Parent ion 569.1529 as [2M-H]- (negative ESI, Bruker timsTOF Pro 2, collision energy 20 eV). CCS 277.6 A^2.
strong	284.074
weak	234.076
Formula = C13H13F2NO4
Fragments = 284.074 C13H12F2NO4-
